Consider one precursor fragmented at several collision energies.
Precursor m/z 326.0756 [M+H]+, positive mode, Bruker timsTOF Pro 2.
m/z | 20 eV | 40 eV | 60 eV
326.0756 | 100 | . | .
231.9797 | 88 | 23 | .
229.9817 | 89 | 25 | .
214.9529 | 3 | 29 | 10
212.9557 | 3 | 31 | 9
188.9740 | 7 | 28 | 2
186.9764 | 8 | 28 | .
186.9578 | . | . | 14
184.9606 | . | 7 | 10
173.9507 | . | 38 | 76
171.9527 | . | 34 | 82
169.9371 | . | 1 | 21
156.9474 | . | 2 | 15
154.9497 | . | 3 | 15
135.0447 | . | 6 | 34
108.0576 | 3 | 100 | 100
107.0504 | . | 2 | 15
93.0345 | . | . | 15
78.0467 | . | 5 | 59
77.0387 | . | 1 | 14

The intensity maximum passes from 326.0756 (C15H21BrNO2+) at low energy to 108.0576 (C7H8O+) at high energy.
{"formula": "C15H20BrNO2", "smiles": "COc1ccc(Br)c(C(=O)NC2CCC(C)CC2)c1", "name": "2-bromo-5-methoxy-N-(4-methylcyclohexyl)benzamide"}
